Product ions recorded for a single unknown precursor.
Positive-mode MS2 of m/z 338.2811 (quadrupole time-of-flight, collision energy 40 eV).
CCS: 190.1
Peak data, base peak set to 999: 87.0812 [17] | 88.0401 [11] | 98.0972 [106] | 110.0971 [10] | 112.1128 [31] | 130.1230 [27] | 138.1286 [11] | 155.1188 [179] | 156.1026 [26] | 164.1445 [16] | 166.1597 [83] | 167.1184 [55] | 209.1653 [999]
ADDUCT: [M+H]+
NEUTRAL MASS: 337.2729
PRECURSOR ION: C19H36N3O2+
FRAGMENTS: 209.1653 C12H21N2O+, 155.1188 C8H15N2O+, 98.0972 C6H12N+
FORMULA: C19H35N3O2
RDBE: 4
GROUPS: tertiary amine, urea, piperidine, morpholine
NAME: N-[1-(1-cyclobutylpiperidin-3-yl)ethyl]-2-ethyl-2-methylmorpholine-4-carboxamide
SMILES: CCC1(C)CN(C(=O)NC(C)C2CCCN(C3CCC3)C2)CCO1
